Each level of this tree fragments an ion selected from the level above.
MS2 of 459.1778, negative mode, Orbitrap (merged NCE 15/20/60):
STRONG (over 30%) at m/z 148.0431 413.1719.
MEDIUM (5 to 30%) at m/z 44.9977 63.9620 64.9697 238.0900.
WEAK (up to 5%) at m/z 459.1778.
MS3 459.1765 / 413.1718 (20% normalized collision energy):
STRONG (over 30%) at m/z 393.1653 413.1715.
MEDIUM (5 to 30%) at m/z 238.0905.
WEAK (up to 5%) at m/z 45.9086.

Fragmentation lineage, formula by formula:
C21H29F2N2O5S-, minus CH2O2 gives C20H27F2N2O3S-
{"adduct": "[M+HCOO]-", "formula": "C20H28F2N2O3S", "smiles": "Cc1ccc(S(=O)(=O)N2CCCCC2)cc1C(=O)NCC1CCC(F)(F)CC1"}
